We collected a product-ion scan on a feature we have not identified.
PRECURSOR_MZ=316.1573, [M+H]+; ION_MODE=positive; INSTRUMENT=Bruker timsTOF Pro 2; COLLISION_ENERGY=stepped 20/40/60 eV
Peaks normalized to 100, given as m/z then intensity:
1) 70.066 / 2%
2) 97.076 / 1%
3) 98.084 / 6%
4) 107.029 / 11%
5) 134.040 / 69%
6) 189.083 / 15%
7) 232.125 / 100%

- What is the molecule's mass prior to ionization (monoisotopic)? 315.1495
- What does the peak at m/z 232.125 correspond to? C13H15FN3+
- m/z 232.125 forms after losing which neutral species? C3H4N2O
- Best-fit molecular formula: C16H18FN5O
- Total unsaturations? 10
- Deduced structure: Cc1noc(C2CN(Cc3ccc(F)c(C#N)c3)CCN2C)n1
